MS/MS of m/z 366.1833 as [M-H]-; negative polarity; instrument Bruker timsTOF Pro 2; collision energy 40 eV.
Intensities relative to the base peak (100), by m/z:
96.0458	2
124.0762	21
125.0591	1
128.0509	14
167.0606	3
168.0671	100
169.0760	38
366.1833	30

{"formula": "C21H25N3O3", "smiles": "O=C(NC1CCC(C(=O)O)CC1)c1cc2ccccc2nc1N1CCCC1"}
